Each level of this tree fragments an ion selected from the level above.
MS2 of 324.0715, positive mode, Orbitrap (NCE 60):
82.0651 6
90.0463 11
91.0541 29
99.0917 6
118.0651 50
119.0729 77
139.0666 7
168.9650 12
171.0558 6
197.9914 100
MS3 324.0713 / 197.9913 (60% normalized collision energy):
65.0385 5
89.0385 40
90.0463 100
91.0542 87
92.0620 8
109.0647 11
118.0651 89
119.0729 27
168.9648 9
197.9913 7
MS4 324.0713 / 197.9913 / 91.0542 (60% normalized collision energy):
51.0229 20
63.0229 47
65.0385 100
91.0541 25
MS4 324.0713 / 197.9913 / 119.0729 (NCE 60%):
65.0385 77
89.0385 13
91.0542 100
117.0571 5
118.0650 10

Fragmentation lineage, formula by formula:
C14H19BrN3O+, minus C6H10N2O gives C8H9BrN+, minus CH2BrN gives C7H7+
C14H19BrN3O+, minus C6H10N2O gives C8H9BrN+, minus Br gives C8H9N+
{"adduct": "[M+H]+", "formula": "C14H18BrN3O", "smiles": "C(C)(C)Cc1noc(CNc2ccc(C)c(Br)c2)n1"}
